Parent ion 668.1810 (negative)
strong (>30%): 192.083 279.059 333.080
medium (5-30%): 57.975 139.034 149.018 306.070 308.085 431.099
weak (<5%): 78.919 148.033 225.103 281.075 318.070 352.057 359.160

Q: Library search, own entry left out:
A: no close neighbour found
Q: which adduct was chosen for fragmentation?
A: [M-H]-
Q: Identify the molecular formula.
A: C35H32FN5O4S2
Q: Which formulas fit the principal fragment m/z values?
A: 192.083 C11H11FNO-; 149.018 C7H5N2S-; 139.034 C6H7N2S-
Q: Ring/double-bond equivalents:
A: 22
Q: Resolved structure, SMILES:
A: CN(C)CC#Cc1ccc(OCCCc2sc(N3CCc4cccc(C(=O)Nc5nc6ccccc6s5)c4C3)nc2C(=O)O)c(F)c1
Q: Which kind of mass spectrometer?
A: Orbitrap ID-X
Q: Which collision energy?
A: 30% (normalized)
